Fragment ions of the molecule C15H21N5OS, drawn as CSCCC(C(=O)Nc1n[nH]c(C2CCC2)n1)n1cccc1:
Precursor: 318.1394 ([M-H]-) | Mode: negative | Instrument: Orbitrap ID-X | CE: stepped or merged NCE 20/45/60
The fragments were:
peak_list <- data.frame(mz = c(46.996, 66.035, 109.052, 135.031, 137.083, 145.052, 163.062, 173.083, 175.062, 242.104, 270.135, 290.107, 318.138),
  intensity = c(20, 10, 20, 23, 11, 19, 28, 3, 3, 53, 40, 2, 100))
